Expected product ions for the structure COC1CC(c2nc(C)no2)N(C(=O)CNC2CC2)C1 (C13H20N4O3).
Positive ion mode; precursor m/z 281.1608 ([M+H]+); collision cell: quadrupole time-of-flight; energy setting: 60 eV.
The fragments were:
68.050 1.00 C4H6N+, 70.066 0.38 C4H8N+, 80.050 0.14 C5H6N+, 81.032 0.12, 82.065 0.16 C5H8N+, 83.060 0.06 C4H7N2+, 85.040 0.07 C3H5N2O+, 98.062 0.11 C5H8NO+, 100.077 0.75 C5H10NO+, 108.082 0.14 C7H10N+, 126.093 0.19 C7H12NO+, 146.087 0.04 C9H10N2+
